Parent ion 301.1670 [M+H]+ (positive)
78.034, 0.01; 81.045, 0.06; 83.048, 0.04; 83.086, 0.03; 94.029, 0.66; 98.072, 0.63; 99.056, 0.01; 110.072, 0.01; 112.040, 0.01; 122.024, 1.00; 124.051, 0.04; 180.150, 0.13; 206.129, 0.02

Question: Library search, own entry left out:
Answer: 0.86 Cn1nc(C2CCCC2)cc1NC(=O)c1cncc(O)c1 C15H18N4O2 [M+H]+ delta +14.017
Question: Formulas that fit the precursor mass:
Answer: C11H23F3N4S (+0.6 ppm), C16H20N4O2 (+3.7 ppm), C10H22F2N4O4 (-4.0 ppm), C11H18F2N8 (-8.4 ppm); 25 CHNOPSFCl formulas within 10 ppm
Question: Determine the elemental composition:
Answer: C16H20N4O2
Question: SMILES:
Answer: Cn1nc(C2CCCCC2)cc1NC(=O)c1cccnc1O
Question: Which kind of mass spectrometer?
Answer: Bruker timsTOF Pro 2
Question: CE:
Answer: 60 eV
